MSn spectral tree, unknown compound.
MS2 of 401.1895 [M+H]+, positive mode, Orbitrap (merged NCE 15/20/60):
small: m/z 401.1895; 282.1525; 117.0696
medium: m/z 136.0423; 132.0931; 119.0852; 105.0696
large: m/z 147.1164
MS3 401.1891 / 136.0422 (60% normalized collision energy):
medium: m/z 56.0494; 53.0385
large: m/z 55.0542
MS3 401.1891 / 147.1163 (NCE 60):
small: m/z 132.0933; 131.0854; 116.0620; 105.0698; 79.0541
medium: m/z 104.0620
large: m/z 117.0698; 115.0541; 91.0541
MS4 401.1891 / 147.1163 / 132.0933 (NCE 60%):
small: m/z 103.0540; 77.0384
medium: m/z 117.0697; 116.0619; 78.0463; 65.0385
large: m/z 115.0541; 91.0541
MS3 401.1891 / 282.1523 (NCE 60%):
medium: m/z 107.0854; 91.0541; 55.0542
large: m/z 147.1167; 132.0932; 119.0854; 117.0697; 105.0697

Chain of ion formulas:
C22H29N2O3S+, minus C18H19NO gives C4H10NO2S+
C22H29N2O3S+, minus C11H14N2O3S gives C11H15+, minus CH3 gives C10H12+
C22H29N2O3S+, minus C7H5NO gives C15H24NO2S+
FORMULA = C22H28N2O3S
SMILES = CC(C)(C)c1ccc(CN(C(=O)Nc2ccccc2)C2CCS(=O)(=O)C2)cc1
NAME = 1-(4-tert-butylbenzyl)-1-(1,1-dioxidotetrahydrothiophen-3-yl)-3-phenylurea
